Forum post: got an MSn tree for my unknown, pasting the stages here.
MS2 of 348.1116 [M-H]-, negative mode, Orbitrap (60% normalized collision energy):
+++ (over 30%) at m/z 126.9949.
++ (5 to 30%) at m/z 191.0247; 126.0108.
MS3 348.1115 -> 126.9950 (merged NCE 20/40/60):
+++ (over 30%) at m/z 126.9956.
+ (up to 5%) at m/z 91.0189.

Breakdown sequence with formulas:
C17H19ClN3O3- -(C11H15N3O2)-> C6H4ClO-
Formula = C17H20ClN3O3
Smiles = c1cc(OCC(=O)Nc2cnn(CC3CCOCC3)c2)ccc1Cl
